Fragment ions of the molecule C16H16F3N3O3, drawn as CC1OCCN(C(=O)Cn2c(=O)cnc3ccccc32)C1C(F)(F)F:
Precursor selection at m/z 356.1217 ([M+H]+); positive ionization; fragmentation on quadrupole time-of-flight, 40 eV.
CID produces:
187.0508 (100), 131.0611 (36), 133.0765 (23), 132.0688 (18), 159.0561 (17), 328.1274 (9)
